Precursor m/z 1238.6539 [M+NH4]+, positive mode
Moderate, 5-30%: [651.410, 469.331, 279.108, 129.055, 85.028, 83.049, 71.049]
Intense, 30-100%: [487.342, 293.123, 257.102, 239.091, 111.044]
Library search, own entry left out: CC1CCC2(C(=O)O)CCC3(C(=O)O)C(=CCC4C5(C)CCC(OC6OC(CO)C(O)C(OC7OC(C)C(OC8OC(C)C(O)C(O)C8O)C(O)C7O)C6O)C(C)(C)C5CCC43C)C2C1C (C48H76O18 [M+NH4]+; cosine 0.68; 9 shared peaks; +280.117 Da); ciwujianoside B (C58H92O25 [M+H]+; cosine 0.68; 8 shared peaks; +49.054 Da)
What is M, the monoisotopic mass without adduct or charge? 1220.6190
From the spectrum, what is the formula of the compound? C59H96O26
Deduce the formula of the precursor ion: C59H100NO26+
Class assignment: Terpene glycosides
What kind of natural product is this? Terpenoids / Triterpenoids / Oleanane triterpenoids
Predicted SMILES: CC1OC(OC2C(O)COC(OC3C(C)OC(OC4C(OC(=O)C56CCC(C)(C)CC5C5=CCC7C8(C)CC(O)C(OC9OC(C)C(O)C(O)C9O)C(C)(CO)C8CCC7(C)C5(C)CC6O)OC(C)C(O)C4O)C(O)C3O)C2O)C(O)C(O)C1O
Natural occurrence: Bellis perennis, Aster bellidiastrum
Which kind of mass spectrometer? Orbitrap ID-X
Which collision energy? NCE 15/20/60 merged
